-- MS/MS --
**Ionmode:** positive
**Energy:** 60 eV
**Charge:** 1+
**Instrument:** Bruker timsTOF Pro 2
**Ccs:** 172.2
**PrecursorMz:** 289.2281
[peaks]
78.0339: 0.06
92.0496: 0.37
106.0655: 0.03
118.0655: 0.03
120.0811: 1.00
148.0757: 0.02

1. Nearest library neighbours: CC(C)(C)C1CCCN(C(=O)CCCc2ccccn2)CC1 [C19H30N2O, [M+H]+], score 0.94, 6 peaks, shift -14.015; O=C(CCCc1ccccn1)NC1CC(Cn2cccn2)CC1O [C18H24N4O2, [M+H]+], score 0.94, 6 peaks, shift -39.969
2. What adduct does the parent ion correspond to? [M+H]+
3. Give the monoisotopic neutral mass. 288.2202
4. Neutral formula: C18H28N2O
5. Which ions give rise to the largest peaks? 120.0811 C8H10N+, 92.0496 C6H6N+, 78.0339 C5H4N+
6. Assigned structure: CCC(C)(C)C1CCCN1C(=O)CCCc1ccccn1
